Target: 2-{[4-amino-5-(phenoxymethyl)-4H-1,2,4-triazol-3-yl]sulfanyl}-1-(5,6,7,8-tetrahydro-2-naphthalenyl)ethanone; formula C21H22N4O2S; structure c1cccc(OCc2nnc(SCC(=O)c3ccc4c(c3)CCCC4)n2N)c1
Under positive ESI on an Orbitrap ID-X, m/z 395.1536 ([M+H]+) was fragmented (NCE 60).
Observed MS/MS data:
n	Product m/z	intensity	label
1	117.070	15	C9H9+
2	128.062	23	C10H8+
3	129.070	62	C10H9+
4	130.031	8	C3H6N4S+
5	130.078	10	C10H10+
6	131.039	100	C3H7N4S+
7	131.085	9	C10H11+
8	132.093	14	C10H12+
9	143.038	9	C4H7N4S+
10	143.086	27	C11H11+
11	144.093	37	C11H12+
12	145.101	45	C11H13+
13	157.065	10	C11H9O+
14	159.081	58	C11H11O+
15	174.104	39	C12H14O+
16	301.113	14
